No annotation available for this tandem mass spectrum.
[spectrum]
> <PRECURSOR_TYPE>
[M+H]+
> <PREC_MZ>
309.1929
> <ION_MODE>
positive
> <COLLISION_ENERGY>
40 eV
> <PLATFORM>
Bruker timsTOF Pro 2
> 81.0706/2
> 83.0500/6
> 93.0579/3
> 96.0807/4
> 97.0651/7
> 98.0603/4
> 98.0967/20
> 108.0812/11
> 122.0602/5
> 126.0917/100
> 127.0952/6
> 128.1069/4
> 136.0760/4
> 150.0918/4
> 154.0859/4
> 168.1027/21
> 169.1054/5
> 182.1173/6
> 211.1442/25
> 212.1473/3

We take [M+H]+, so the intact neutral weighs 309.1929 - 1.0073 = 308.1856 Da.
Considering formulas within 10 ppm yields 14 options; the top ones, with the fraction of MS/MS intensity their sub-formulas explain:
C15H24N4O3 +2.5 ppm, 94%
C9H25N8O2P +5.9 ppm, 89%
C10H22F2N8O -9.2 ppm, 90%
On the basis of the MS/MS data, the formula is C15H24N4O3 (+2.5 ppm; 6 rings and double bonds).
Fragment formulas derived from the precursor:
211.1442 C11H19N2O2+, loss of C4H6N2O
182.1173 C10H16NO2+, loss of C5H9N3O
168.1027 C9H14NO2+, loss of C6H11N3O
126.0917 C7H12NO+, loss of C8H13N3O2
108.0812 C7H10N+, loss of C8H15N3O3
98.0967 C6H12N+, loss of C9H13N3O3
97.0651 C6H9O+, loss of C9H16N4O2
Possible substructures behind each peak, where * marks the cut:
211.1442 *CN1CCC(C(O)C(=O)NC2CC2)CC1
182.1173 *CCC(CC*)C(O)C(=O)NC1CC1
126.0917 *CN1CCC(C(*)O)CC1
98.0967 *CN1CCC(*)CC1
In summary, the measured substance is CCc1nc(CN2CCC(C(O)C(=O)NC3CC3)CC2)no1, of composition C15H24N4O3.
